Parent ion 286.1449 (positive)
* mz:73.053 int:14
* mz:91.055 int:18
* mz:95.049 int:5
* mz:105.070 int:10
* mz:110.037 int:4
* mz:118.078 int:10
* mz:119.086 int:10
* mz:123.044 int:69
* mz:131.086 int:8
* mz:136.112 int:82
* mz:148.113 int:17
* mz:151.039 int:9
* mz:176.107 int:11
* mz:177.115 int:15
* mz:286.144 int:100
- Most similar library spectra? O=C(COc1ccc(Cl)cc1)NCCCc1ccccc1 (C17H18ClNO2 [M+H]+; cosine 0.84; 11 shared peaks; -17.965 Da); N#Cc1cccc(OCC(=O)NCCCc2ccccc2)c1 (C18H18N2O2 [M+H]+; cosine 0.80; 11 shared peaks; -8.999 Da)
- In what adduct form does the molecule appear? [M+H]+
- Computed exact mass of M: 285.1365
- Molecular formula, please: C17H19NO3
- Which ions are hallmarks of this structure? 91.055 = benzyl/tropylium
- What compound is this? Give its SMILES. O=C(COc1ccc(O)cc1)NCCCc1ccccc1
- Name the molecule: 2-(4-hydroxyphenoxy)-N-(3-phenylpropyl)acetamide
- MS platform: Bruker timsTOF Pro 2
- Energy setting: 20 eV
- Collision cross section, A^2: 168.8
